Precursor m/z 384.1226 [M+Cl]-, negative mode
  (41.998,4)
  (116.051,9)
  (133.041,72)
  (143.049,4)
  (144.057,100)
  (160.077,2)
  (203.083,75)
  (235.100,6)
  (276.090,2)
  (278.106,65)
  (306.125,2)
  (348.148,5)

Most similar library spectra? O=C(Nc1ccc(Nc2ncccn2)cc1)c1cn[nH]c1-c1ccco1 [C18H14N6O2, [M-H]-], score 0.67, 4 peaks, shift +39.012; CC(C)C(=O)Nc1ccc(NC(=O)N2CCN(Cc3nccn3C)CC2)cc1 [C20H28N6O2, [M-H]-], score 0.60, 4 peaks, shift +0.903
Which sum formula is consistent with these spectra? C19H19N5O2
Which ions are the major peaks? 235.100 C14H11N4-; 203.083 C11H11N2O2-; 144.057 C8H6N3-; 133.041 C7H5N2O-; 116.051 C8H6N-
Neutral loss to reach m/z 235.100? C5H8ClNO2
Best-matching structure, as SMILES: CC(C)C(=O)Nc1cccc(NC(=O)c2cccc(-c3ncn[nH]3)c2)c1
Instrument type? Orbitrap ID-X
Which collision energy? NCE 60%
